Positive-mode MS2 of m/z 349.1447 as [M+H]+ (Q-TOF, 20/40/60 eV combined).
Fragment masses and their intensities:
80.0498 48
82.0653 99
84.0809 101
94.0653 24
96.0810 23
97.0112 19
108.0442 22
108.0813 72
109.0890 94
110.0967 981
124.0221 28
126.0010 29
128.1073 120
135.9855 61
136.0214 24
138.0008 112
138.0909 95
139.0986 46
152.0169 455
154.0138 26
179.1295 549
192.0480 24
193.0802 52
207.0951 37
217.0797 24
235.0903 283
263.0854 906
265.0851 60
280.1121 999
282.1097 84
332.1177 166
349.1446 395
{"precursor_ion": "C15H21N6O2S+", "formula": "C15H20N6O2S", "smiles": "CC(C(=O)Nc1sccc1C(N)=O)N1CCCC1Cn1cncn1"}
